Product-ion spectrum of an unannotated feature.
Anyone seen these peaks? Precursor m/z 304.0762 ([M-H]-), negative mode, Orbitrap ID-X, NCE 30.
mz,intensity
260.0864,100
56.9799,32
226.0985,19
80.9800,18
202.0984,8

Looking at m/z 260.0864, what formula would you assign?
C13H14N3OS-
So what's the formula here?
C14H15N3O3S
Total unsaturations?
9
Substructures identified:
carboxylic acid; amide; thiophene; pyrazole
Canonical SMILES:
c1(NC(=O)c2ccn(C3CCCC3)n2)cc(C(=O)O)cs1
